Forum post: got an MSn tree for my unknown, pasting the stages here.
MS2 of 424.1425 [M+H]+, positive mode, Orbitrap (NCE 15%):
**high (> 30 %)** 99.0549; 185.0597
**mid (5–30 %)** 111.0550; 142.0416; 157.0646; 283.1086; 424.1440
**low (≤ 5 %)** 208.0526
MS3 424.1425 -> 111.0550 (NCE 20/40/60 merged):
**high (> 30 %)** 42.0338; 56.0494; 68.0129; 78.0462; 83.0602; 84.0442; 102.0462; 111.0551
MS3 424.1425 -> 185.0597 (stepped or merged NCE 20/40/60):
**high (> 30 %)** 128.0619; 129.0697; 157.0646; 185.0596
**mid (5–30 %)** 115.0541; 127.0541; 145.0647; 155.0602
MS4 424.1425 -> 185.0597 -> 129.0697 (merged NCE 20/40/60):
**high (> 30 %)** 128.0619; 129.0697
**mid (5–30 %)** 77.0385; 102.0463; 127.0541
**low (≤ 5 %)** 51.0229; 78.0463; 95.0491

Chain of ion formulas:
C23H23ClN3O3+ -(C18H16ClNO2)-> C5H7N2O+
C23H23ClN3O3+ -(C11H14ClN3O)-> C12H9O2+ -(C2O2)-> C10H9+
Q: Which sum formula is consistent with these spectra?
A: C23H22ClN3O3
Q: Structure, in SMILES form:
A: CC(CC(=O)Nc1cccc(Cl)c1C)=NNC(=O)COc1ccc2ccccc2c1
Q: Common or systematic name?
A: (3E)-N-(3-chloro-2-methylphenyl)-3-{2-[(naphthalen-2-yloxy)acetyl]hydrazinylidene}butanamide
